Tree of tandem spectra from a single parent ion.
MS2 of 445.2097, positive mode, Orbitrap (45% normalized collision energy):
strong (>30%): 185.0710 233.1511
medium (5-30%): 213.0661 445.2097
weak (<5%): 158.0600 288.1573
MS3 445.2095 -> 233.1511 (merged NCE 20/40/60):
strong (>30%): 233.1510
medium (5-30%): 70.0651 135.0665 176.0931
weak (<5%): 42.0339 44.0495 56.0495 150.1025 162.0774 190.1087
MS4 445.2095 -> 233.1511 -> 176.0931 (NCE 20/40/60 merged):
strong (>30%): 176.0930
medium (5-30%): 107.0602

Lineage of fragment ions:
C23H25N8O2+ -(C12H8N2O2)-> C11H17N6+ -(C3H7N)-> C8H10N5+
Question: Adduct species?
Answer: [M+H]+
Question: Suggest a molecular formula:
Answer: C23H24N8O2
Question: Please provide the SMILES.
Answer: Cc1nnc2ccc(N3CCCN(C(=O)Cn4nc(-c5ccccc5)ccc4=O)CC3)nn12
